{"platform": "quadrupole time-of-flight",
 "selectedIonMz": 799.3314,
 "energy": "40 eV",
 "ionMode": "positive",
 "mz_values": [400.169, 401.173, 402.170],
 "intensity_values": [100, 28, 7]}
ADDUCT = [2M+H]+
FORMULA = C21H25N3O3S
